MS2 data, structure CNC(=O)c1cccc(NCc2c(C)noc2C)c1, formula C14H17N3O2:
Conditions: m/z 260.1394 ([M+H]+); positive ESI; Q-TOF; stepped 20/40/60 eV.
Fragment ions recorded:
strong (>30%): 229.097 [C13H13N2O2+]
medium (5-30%): 68.050 [C4H6N+] 110.061 [C6H8NO+] 201.102 [C12H13N2O+]
weak (<5%): 82.066 [C5H8N+] 163.086 [C9H11N2O+]
